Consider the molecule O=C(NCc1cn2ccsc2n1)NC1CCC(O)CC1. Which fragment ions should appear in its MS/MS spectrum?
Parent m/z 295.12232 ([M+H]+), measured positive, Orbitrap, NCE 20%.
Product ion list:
126.03708 2
137.01692 46 C6H5N2S+
154.04338 100 C6H8N3S+
180.02292 9 C7H6N3OS+
